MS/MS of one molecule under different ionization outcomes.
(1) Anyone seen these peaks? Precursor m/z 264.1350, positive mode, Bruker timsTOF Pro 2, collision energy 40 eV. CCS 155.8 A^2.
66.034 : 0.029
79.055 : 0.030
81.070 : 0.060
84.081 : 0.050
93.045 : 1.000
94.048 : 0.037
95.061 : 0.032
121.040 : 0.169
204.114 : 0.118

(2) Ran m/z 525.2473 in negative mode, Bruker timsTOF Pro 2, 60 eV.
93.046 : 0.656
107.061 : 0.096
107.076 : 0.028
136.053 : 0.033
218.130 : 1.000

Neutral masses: 263.1277 from 264.1350 as [M+H]+, 263.1273 from 525.2473 as [2M-H]-.
Assigned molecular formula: C13H17N3O3. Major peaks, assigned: from the [M+H]+ precursor, 204.114 C11H14N3O+; 121.040 C6H5N2O+; 93.045 C5H5N2+; 84.081 C5H10N+; 81.070 C6H9+. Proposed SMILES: Cc1nccnc1C(=O)N1CCCCC1CC(=O)O.
